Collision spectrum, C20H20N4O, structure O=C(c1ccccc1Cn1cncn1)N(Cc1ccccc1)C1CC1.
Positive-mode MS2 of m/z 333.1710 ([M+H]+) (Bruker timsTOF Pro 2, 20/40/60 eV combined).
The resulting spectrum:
```text
91.055;100 (C7H7+),
264.139;74 (C18H18NO+),
186.067;26 (C10H8N3O+),
159.056;6,
333.171;5 (C20H21N4O+),
131.086;3 (C10H11+),
195.080;3 (C14H11O+),
132.045;3 (C8H6NO+),
174.092;3 (C11H12NO+),
65.039;2
```
